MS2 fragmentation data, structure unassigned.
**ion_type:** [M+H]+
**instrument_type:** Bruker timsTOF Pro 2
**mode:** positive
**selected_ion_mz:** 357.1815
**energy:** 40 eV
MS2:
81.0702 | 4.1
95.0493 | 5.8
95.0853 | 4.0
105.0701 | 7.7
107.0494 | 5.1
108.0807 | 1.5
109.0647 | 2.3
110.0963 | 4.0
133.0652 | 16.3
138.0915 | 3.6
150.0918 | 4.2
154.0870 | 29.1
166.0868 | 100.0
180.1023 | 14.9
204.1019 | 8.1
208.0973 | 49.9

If [M+H]+ is correct, the neutral compound is 357.1815 - 1.0073 = 356.1742 Da.
Only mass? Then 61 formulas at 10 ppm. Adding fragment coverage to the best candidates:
C13H24N8O2S -0.2 ppm, 100%
C17H25FN2O5 -1.5 ppm, 100%
C20H24N2O4 +1.7 ppm, 100%
C15H25ClN6O2 +4.1 ppm, 100%
C14H25N6O3P +4.6 ppm, 100%
Tie-break: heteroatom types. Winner C20H24N2O4 (+1.7 ppm, RDBE 10); runner-up C13H24N8O2S needs more element kinds.
With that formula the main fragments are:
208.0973 C11H14NO3+, loss of C9H11NO
204.1019 C12H14NO2+, loss of C8H11NO2
180.1023 C10H14NO2+, loss of C10H11NO2
166.0868 C9H12NO2+, loss of C11H13NO2
154.0870 C8H12NO2+, loss of C12H13NO2
133.0652 C9H9O+, loss of C11H16N2O3
105.0701 C8H9+, loss of C12H16N2O4
These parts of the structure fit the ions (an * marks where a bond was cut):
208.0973 *C(=O)CCN1C(=O)C2CCCCC2C1=O
204.1019 *CCC(=O)NC1COc2ccccc2C1
180.1023 *CCN1C(=O)C2CCCCC2C1=O
166.0868 *CN1C(=O)C2CCCCC2C1=O
We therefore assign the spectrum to O=C(CCN1C(=O)C2CCCCC2C1=O)NC1COc2ccccc2C1, a compound of formula C20H24N2O4.
